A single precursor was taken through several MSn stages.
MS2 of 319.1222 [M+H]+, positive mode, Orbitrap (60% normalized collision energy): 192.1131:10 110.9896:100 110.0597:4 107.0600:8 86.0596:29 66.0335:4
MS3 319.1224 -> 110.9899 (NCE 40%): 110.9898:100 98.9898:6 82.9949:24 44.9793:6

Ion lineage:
C15H19N4O2S+ -(C10H16N4O)-> C5H3OS+
1. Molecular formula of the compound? C15H18N4O2S
2. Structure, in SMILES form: Cc1cc(N2CCOCC2)nc(CNC(=O)c2cccs2)n1
